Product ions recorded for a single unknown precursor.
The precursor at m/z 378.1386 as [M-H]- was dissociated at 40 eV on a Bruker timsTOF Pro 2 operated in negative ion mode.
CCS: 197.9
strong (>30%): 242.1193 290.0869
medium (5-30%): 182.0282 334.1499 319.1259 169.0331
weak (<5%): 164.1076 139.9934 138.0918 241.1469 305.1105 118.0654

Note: [M-H]- assumed; M = 378.1386 + 1.0073 = 379.1459 Da.
Searched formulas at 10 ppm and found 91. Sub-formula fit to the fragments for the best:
C12H25N7O3S2 -0.4 ppm, 100%
C19H25NO5S +1.4 ppm, 100%
C14H20F3N5O4 -2.3 ppm, 100%
C19H25NO5S and C12H25N7O3S2 explain the fragments about equally well. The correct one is C19H25NO5S (+1.4 ppm, RDBE 8).
With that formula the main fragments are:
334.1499 C18H24NO3S-, loss of carbon dioxide (CO2)
319.1259 C17H21NO3S-, loss of C2H3O2
290.0869 C15H16NO3S-, loss of C4H8O2
242.1193 C15H16NO2-, loss of C4H8O3S
182.0282 C8H8NO2S-, loss of C11H16O3
169.0331 C8H9O2S-, loss of C11H15NO3
164.1076 C10H14NO-, loss of C9H10O4S
139.9934 C6H4O2S-, loss of C13H20NO3
138.0918 C8H12NO-, loss of C11H12O4S
Annotation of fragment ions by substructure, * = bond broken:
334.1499 *C1(C(=O)NC(C)c2ccc(S(=O)(=O)CC)cc2)CC2(CCC2)C1
182.0282 *NC(C)c1ccc(S(*)(=O)=O)cc1
169.0331 *c1ccc(S(=O)(=O)CC)cc1
164.1076 *C(C)NC(=O)C1(*)CC2(CCC2)C1
Best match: CCS(=O)(=O)c1ccc(C(C)NC(=O)C2(C(=O)O)CC3(CCC3)C2)cc1 [C19H25NO5S]
Be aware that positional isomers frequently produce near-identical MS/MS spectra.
